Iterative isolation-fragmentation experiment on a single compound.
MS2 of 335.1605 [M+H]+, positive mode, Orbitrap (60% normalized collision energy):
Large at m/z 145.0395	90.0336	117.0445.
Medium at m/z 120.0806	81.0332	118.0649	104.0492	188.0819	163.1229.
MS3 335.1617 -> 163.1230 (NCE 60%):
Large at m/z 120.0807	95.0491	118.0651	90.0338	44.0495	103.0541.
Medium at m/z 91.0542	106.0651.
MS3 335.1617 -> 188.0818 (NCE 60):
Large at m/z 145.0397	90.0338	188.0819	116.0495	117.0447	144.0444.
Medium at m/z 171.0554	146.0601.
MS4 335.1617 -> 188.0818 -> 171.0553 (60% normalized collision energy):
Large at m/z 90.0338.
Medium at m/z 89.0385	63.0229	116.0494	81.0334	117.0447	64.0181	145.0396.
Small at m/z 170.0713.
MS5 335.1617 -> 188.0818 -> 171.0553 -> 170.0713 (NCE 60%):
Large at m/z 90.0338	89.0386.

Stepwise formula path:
C18H19N6O+ -(C8H4N4O)-> C10H15N2+
Q: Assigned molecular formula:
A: C18H18N6O
Q: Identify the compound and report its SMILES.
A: O=C(c1ccccc1-n1cnnn1)N1CCN(c2ccccc2)CC1
